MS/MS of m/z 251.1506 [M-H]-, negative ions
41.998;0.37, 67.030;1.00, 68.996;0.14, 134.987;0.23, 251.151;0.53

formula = C12H20N4O2
fragments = 67.030 C3H3N2-, 41.998 CNO-
groups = alcohol, urea, piperidine, imidazole
smiles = O=C(NCCn1ccnc1)N1CCCC(CO)C1
instrument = Orbitrap ID-X, MSn scans merged into one pseudo-MS2
collision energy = merged NCE 20/30/40/60
